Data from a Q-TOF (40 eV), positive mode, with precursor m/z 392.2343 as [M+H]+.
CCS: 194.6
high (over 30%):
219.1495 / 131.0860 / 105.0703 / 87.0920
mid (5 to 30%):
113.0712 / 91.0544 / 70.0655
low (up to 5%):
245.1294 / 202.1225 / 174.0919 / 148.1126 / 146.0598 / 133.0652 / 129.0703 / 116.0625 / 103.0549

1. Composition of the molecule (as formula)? C24H29N3O2
2. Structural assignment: O=C(NC1CCN(C(=O)CCc2ccccc2)C1)NC1CCC1c1ccccc1
